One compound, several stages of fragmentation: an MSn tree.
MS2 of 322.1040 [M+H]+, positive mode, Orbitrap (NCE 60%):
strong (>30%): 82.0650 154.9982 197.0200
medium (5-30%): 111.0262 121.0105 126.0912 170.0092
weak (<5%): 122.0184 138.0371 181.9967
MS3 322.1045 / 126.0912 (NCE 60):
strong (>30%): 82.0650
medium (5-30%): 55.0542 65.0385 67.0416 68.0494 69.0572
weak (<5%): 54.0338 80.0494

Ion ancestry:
C15H20N3OS2+, minus C8H8N2S2 gives C7H12NO+
Formula	C15H19N3OS2
Smiles	Cc1ccc(-c2csc(NC(=O)CCC3CCNC3)n2)s1
